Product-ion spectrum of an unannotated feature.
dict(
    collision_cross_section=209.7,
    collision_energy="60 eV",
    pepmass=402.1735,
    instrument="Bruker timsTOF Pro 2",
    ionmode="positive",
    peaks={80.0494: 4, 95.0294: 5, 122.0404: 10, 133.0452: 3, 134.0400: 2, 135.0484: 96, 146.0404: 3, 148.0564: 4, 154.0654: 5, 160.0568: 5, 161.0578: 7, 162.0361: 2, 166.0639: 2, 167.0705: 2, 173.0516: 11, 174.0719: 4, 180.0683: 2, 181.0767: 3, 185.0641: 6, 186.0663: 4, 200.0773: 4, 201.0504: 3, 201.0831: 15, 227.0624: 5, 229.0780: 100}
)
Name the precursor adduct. [M+H]+. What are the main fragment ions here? 229.0780 C13H10FN2O+, 227.0624 C13H8FN2O+, 201.0831 C12H10FN2+, 185.0641 C12H8FN+, 173.0516 C10H6FN2+. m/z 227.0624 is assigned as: C13H8FN2O+. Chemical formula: C23H20FN5O. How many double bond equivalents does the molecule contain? 16. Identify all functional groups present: amide; benzene ring; pyrazole; aryl fluoride. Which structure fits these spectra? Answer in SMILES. Cc1ccnn1-c1cccc(NC(=O)c2nn(-c3ccccc3F)c3c2CCC3)c1.
